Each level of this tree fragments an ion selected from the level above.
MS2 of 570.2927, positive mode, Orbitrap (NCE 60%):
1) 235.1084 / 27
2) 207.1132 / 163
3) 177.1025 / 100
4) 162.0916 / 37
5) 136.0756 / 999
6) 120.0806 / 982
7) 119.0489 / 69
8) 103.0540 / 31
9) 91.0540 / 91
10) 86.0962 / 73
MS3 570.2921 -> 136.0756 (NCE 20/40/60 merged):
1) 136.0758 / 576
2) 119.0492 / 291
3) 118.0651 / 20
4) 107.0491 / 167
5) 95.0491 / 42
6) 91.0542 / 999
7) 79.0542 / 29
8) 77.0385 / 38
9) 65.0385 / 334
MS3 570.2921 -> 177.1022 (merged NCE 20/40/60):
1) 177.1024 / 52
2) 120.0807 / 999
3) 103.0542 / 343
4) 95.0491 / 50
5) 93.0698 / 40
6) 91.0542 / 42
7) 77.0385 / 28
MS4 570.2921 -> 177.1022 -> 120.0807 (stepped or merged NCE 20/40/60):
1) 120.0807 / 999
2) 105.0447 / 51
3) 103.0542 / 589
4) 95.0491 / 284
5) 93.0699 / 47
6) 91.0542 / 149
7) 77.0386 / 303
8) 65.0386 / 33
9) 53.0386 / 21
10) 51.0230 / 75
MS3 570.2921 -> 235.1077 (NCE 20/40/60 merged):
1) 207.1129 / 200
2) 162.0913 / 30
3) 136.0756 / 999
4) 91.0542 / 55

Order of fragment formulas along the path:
C29H40N5O7+ -(C21H30N4O6)-> C8H10NO+
C29H40N5O7+ -(C19H27N3O6)-> C10H13N2O+ -(C2H3NO)-> C8H10N+
C29H40N5O7+ -(C17H25N3O4)-> C12H15N2O3+
Which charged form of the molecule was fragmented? [M+H]+. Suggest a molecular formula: C29H39N5O7. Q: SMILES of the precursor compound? CC(C)CC(NC(=O)C(Cc1ccccc1)NC(=O)CNC(=O)C(C)NC(=O)C(N)Cc1ccc(O)cc1)C(=O)O. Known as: DADLE.
